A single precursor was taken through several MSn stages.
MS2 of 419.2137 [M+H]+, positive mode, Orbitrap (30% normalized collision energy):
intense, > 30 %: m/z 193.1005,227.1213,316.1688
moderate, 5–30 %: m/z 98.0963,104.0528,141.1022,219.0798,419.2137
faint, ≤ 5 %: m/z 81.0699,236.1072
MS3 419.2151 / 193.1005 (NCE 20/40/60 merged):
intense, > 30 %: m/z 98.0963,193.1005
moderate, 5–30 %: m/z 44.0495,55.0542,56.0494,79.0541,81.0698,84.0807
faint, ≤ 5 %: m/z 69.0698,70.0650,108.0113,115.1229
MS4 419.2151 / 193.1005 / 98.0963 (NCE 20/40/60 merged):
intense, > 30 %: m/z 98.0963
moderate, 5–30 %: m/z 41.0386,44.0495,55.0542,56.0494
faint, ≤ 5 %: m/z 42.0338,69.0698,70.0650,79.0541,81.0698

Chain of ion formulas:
C18H35N4O3S2+, minus C11H18N2OS gives C7H17N2O2S+, minus CH5NO2S gives C6H12N+
formula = C18H34N4O3S2
smiles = CS(=O)(=O)NCC1CCCCN1C(=O)NCC1(N2CCSCC2)CCCC1
